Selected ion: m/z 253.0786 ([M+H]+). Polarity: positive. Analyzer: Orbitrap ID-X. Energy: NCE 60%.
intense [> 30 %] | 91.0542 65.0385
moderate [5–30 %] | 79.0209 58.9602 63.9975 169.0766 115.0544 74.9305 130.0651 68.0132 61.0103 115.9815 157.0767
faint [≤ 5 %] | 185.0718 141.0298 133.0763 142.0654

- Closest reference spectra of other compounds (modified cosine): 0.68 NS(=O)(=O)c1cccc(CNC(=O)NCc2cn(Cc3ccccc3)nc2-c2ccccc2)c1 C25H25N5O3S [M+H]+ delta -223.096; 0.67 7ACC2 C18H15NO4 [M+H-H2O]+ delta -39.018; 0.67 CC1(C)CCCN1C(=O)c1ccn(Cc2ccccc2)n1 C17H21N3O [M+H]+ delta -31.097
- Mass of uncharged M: 252.0710
- Possible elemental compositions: C13H14FO2P (-0.9 ppm), C12H10F2N2O2 (+1.1 ppm), C14H14ClFO (-1.6 ppm); 10 CHNOPSFCl formulas within 5 ppm
- Identify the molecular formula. C12H10F2N2O2
- Give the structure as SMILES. Cc1ccccc1-n1ncc(C(=O)O)c1C(F)F
